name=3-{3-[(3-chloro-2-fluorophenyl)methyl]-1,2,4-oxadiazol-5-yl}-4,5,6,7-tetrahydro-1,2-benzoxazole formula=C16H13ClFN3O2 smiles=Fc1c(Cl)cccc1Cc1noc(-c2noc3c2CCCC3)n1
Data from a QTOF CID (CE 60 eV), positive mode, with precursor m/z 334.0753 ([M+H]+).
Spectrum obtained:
[77.039] 2;
[83.029] 4;
[107.030] 28;
[108.037] 15;
[116.991] 12;
[121.033] 6;
[123.000] 2;
[143.006] 100;
[148.044] 7;
[150.056] 4;
[176.039] 9
